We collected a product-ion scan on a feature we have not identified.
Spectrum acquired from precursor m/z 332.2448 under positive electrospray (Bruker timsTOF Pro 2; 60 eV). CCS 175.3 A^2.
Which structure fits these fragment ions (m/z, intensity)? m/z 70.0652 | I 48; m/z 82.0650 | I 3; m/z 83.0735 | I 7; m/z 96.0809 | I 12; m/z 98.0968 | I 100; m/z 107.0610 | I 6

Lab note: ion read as [M+H]+, so M = 332.2448 - 1.0073 = 331.2375 Da.
Neutral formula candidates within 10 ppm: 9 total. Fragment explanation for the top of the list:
C18H29N5O +0.9 ppm, 100%
C18H37NS2 +2.4 ppm, 97%
C15H30FN5O2 -2.5 ppm, 100%
C17H33NO5 +5.0 ppm, 97%
Parsimony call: C18H29N5O (+0.9 ppm, RDBE 7) beats C15H30FN5O2, which covers the fragments equally but needs more heteroatom kinds.
Top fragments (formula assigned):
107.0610 C6H7N2+, loss of C12H23N3O
98.0968 C6H12N+, loss of C12H18N4O
96.0809 C6H10N+, loss of C12H20N4O
83.0735 C5H9N+, loss of C13H21N4O
82.0650 C5H8N+, loss of C13H22N4O
70.0652 C4H8N+, loss of C14H22N4O
These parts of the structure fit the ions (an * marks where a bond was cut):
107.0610 *c1cc(C)nc(C)n1
98.0968 *C1CCN(C)CC1
96.0809 *C1CCN(C)CC1
83.0735 *C1CCN(*)CC1
Confirmed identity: 2,4-dimethyl-6-[3-methyl-4-(1-methylpiperidin-4-yl)piperazine-1-carbonyl]pyrimidine, C18H29N5O, Cc1cc(C(=O)N2CCN(C3CCN(C)CC3)C(C)C2)nc(C)n1
